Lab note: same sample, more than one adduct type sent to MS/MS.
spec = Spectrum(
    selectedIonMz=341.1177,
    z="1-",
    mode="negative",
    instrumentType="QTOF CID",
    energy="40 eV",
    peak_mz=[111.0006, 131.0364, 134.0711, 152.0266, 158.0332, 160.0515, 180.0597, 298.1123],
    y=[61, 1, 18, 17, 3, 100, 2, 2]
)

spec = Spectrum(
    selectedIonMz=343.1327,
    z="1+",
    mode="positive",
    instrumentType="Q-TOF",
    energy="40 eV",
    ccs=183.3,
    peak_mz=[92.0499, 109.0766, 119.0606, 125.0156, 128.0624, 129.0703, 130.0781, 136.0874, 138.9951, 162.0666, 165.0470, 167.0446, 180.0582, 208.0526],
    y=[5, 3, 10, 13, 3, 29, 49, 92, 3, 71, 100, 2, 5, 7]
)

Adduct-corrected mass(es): 342.1250 from 341.1177 as [M-H]-; 342.1254 from 343.1327 as [M+H]+.
1. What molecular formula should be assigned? C18H19ClN4O
2. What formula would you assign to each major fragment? from the [M-H]- precursor, 160.0515 C8H6N3O-; 152.0266 C8H7ClN-; 134.0711 C7H8N3-; 111.0006 C6H4Cl-
3. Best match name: 2-(4-chlorophenyl)-N-(6-cyclopropylpyridazin-3-yl)pyrrolidine-1-carboxamide
4. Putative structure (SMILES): O=C(Nc1ccc(C2CC2)nn1)N1CCCC1c1ccc(Cl)cc1
